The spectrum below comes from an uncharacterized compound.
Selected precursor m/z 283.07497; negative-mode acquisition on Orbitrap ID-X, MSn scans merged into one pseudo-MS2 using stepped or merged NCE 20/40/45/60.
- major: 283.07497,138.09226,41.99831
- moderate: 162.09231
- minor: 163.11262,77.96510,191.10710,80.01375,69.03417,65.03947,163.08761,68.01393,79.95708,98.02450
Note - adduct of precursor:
[M-H]-
Which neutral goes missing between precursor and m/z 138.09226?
C4H3NO3S
List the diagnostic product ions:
41.99831 = cyanate
Formula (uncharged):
C12H16N2O4S
Degree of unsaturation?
6
Which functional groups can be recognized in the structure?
amide; sulfonamide
Candidate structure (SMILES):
C12CCC(C1)CC2C(=O)NS(=O)(=O)Cc1ccon1
